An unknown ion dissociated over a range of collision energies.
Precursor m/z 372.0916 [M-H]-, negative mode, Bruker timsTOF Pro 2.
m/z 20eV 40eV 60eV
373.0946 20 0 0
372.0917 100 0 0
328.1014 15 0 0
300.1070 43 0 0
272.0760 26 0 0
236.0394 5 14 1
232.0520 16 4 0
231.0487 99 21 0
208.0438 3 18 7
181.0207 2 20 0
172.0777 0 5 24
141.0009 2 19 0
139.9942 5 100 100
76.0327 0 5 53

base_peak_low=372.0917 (C19H18NO5S-); base_peak_high=139.9942 (C6H4O2S-)
fragments: 328.1014 C18H18NO3S-, 300.1070 C17H18NO2S-, 272.0760 C15H14NO2S-, 236.0394 C11H10NO3S-, 231.0487 C13H11O2S-, 208.0438 C10H10NO2S-, 181.0207 C8H7NO2S-, 172.0777 C11H10NO-
formula: C19H19NO5S
smiles: O=C(O)C1CCCN1C(=O)c1ccc(S(=O)(=O)Cc2ccccc2)cc1
